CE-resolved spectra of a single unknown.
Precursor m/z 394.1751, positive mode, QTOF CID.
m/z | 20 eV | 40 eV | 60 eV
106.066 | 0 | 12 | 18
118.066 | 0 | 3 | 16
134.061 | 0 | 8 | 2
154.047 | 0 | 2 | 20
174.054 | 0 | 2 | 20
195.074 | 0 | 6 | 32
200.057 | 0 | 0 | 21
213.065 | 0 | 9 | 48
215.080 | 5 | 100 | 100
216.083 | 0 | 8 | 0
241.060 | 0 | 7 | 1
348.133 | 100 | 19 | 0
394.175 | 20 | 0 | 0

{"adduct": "[M+H]+", "fragments": "348.133 C18H17F3N3O+, 200.057 C9H7F3N2+, 174.054 C8H7F3N+", "formula": "C20H22F3N3O2", "smiles": "CCOCc1cccc(NC(=O)C2CCc3nc(C)nc(C(F)(F)F)c3C2)c1"}
